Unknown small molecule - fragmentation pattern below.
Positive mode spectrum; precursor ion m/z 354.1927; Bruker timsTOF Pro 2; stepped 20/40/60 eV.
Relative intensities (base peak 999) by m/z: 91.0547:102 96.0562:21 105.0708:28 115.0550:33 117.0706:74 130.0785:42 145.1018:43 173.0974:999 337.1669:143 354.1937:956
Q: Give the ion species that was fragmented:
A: [M+H]+
Q: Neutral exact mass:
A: 353.1852
Q: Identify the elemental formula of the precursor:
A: C19H24N5O2+
Q: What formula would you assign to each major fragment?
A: 337.1669 C19H21N4O2+; 173.0974 C12H13O+; 91.0547 C7H7+
Q: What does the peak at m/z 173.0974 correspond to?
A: C12H13O+
Q: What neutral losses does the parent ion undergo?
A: H3N (ammonia) to 337.1669
Q: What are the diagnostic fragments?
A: 91.0547 = benzyl/tropylium
Q: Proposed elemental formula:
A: C19H23N5O2
Q: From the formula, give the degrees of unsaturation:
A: 11
Q: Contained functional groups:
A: amide, benzene ring
Q: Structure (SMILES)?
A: Cc1nnc2n1CC(C(N)=O)N(C(=O)c1ccc(C3CCCC3)cc1)C2
